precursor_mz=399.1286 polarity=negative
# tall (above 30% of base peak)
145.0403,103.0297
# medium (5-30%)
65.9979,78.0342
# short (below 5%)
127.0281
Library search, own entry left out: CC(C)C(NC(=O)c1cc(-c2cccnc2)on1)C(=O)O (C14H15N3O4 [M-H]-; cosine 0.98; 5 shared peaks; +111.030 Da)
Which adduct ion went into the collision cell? [M+HCOO]-
Anyone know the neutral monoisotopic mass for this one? 354.1304
Which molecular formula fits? C16H17F3N4O2
Can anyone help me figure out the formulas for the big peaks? 145.0403 C8H5N2O-, 103.0297 C6H3N2-, 78.0342 C5H4N-, 65.9979 C3NO-
Output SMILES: c1cc(-c2cc(C(=O)NC3CCN(CC(F)(F)F)CC3)no2)ccn1
Instrument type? Bruker timsTOF Pro 2
Which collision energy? 60 eV
CCS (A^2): 191.2
